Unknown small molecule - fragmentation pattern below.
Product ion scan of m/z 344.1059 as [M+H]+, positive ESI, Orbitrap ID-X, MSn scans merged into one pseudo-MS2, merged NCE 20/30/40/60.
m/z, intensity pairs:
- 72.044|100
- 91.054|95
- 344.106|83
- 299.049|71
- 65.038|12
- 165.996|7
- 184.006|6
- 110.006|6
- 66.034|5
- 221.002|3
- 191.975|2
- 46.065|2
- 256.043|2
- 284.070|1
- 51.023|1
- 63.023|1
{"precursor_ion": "C17H18N3O3S+", "neutral_losses": "C2H7N (dimethylamine or ethylamine) to 299.049", "diagnostic_ions": "91.054 = benzyl/tropylium", "formula": "C17H17N3O3S", "rdbe": "11", "groups": "amide; benzene ring; thiophene; pyrimidine", "smiles": "c1cccc(Cn2c(=O)[nH]c3sc(C(=O)N(C)C)c(C)c3c2=O)c1"}
